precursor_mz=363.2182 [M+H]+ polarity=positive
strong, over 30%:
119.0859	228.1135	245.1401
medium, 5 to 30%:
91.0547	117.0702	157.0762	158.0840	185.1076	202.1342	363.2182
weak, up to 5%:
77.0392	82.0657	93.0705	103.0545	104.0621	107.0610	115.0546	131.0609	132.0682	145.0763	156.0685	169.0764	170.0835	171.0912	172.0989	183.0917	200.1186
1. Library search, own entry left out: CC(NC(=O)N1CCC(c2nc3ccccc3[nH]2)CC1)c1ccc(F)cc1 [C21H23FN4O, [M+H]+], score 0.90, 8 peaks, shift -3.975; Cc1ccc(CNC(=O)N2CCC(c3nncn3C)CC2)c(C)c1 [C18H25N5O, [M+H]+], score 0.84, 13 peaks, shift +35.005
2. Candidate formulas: C22H26N4O (+0.7 ppm), C12H27FN10S (-4.3 ppm), C11H26N10O4 (-8.1 ppm), C14H27FN6O4 (+8.7 ppm), C20H36Cl2O (-9.4 ppm); 38 CHNOPSFCl formulas within 10 ppm
3. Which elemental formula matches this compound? C22H26N4O
4. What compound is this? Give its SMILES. Cc1ccccc1C(C)NC(=O)N1CCC(c2nc3ccccc3[nH]2)CC1
5. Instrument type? Bruker timsTOF Pro 2
6. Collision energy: 20/40/60 eV combined
7. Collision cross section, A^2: 182.4
